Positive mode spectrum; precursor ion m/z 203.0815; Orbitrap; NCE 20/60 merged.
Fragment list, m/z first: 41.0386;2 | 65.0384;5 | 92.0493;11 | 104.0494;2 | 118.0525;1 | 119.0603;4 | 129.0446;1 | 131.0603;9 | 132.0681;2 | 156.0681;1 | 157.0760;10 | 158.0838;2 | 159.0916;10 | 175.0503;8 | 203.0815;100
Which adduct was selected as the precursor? [M+H]+. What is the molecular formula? C11H10N2O2. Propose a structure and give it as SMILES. O=C(O)c1ccc2nc3n(c2c1)CCC3.
